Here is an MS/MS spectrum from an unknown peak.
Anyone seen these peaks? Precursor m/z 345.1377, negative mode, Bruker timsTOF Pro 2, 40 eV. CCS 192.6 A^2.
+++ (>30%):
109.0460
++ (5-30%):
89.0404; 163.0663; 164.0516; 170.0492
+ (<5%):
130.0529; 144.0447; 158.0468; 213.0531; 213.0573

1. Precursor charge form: [M-H]-
2. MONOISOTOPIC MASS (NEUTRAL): 346.1441
3. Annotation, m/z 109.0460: C7H6F-
4. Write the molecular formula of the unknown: C17H19FN4O3
5. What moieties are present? amide; lactam; phenol; benzene ring; pyrazole; aryl fluoride
6. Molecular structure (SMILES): Cc1ccc(F)c(-n2cc(O)c(C(=O)NC3CCC(=O)N(C)C3)n2)c1
